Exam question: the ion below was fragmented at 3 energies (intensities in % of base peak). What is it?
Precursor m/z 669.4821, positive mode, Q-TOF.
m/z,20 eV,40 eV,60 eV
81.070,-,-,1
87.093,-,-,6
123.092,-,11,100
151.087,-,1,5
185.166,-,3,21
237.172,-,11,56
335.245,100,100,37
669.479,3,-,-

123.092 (C7H11N2+) becomes the base peak at high energy, while 335.245 (C18H31N4O2+) holds that role at low energy.
Question: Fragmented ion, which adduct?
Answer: [2M+H]+
Question: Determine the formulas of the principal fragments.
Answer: 335.245 C18H31N4O2+, 237.172 C12H21N4O+, 185.166 C10H21N2O+, 123.092 C7H11N2+
Question: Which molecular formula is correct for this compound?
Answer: C18H30N4O2
Question: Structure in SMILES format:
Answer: c1(C)n[nH]c(C)c1C(C)C(=O)N1CCN(C(=O)CCC(C)C)CC1
Question: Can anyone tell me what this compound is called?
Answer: 1-{4-[2-(3,5-dimethyl-1H-pyrazol-4-yl)propanoyl]piperazin-1-yl}-4-methylpentan-1-one
